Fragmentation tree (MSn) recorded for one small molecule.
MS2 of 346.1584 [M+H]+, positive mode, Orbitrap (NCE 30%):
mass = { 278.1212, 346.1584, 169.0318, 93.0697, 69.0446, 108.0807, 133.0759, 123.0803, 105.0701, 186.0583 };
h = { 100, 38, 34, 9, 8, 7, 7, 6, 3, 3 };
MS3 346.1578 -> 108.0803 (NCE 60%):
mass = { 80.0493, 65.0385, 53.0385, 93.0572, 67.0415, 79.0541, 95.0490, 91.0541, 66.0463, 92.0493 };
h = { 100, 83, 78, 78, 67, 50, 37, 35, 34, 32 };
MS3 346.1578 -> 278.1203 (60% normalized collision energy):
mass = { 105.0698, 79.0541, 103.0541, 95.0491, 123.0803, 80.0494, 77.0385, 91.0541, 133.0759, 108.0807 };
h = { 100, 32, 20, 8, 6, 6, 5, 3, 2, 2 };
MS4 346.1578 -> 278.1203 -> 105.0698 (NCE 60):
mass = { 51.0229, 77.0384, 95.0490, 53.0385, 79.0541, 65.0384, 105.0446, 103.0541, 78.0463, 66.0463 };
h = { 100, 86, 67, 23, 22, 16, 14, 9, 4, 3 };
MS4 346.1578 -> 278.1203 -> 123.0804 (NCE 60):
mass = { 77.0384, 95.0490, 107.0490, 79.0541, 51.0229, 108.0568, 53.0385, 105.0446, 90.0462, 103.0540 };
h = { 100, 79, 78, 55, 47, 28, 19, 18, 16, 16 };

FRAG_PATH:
C18H24N3O2S+ -(C11H14N2O2S)-> C7H10N+
C18H24N3O2S+ -(C3H4N2)-> C15H20NO2S+ -(C7H11NO2S)-> C8H9+
Which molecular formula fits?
C18H23N3O2S
Candidate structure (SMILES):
c1(C)ccc(S(=O)(=O)N2C3CCC2CC(n2ccnc2)C3)c(C)c1
